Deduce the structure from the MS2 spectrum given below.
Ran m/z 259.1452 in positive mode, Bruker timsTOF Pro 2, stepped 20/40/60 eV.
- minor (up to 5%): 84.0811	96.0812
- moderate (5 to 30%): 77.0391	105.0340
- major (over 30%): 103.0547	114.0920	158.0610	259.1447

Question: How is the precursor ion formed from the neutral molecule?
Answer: [M+H-H2O]+
Question: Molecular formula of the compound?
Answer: C15H20N2O3
Question: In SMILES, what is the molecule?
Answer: Cc1ccccc1OC(C)CNC(=O)C1CCC(=O)N1
Question: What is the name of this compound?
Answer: N-[2-(2-methylphenoxy)propyl]-5-oxopyrrolidine-2-carboxamide
